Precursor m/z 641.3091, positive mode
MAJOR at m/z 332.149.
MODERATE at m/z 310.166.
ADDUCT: [2M+Na]+
FORMULA: C17H19N5O
FRAGMENTS: 332.149 C17H19N5NaO+
INSTRUMENT: Bruker timsTOF Pro 2
COLLISION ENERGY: 40 eV
CCS: 233.8
